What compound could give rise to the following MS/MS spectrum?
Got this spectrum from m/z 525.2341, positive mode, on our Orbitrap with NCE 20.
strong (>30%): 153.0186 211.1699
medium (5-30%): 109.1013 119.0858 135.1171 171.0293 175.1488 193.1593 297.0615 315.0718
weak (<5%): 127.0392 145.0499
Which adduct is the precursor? [M+H]+
Composition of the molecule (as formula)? C26H36O11
What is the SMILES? CC1=CC(=O)CC(C)(C)C1CCC(C)OC1OC(COC(=O)c2cc(O)c(O)c(O)c2)C(O)C(O)C1O
